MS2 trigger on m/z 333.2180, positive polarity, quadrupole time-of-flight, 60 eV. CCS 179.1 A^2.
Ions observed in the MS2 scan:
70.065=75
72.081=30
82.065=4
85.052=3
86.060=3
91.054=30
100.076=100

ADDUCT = [M+H]+
FORMULA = C19H28N2O3
SMILES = CN1CCOC(C(=O)N2CCC(OCCCc3ccccc3)C2)C1
NAME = 4-methyl-2-[3-(3-phenylpropoxy)pyrrolidine-1-carbonyl]morpholine
